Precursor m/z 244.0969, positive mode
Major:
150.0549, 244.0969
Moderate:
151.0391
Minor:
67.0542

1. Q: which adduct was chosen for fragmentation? [M+H-H2O]+
2. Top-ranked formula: C14H15NO4
3. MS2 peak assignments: 151.0391 C8H7O3+; 150.0549 C8H8NO2+; 67.0542 C5H7+
4. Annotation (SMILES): COc1cc(NC(=O)C2CC=CC2)ccc1C(=O)O
5. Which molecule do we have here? 4-(cyclopent-3-ene-1-amido)-2-methoxybenzoic acid
6. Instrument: Orbitrap ID-X
7. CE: 20% (normalized)
